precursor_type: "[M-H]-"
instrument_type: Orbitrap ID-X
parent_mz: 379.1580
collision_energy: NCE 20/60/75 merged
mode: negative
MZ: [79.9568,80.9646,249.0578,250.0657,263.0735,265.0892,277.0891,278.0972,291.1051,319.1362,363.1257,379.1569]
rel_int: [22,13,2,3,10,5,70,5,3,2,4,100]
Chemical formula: C20H28O5S
What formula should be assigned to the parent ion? C20H27O5S-
Any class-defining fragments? 79.9568 = SO3 radical anion
What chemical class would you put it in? Diterpenoids
Structure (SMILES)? C(=O)(O)C1(C)CCCC2(C)c3cc(S(=O)(=O)O)c(C(C)C)cc3CCC12
Putative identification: Ecabet
